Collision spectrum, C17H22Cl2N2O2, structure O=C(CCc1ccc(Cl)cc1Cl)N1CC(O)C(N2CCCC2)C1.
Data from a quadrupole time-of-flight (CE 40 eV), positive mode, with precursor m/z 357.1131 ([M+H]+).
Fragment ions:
68.050 (397), 72.081 (256), 84.081 (295), 113.108 (742), 157.134 (999), 158.977 (340), 172.992 (661)
CCS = 170.5
